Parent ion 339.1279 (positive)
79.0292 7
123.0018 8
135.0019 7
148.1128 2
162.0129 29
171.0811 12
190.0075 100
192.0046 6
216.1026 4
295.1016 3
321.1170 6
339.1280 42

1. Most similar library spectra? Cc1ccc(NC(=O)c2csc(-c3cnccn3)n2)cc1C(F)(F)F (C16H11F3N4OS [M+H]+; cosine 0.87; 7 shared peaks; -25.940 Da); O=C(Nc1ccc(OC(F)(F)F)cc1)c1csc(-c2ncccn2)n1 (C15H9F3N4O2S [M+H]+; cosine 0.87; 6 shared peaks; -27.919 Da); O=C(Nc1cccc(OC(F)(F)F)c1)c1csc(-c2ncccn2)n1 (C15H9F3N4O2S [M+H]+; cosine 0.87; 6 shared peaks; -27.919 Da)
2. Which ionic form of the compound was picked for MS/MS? [M+H]+
3. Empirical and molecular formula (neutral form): C18H18N4OS
4. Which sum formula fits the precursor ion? C18H19N4OS+
5. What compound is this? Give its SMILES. CCN(C(=O)c1csc(-c2cnccn2)n1)c1cc(C)cc(C)c1
6. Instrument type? Bruker timsTOF Pro 2
7. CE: stepped 20/40/60 eV
8. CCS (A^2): 182.0
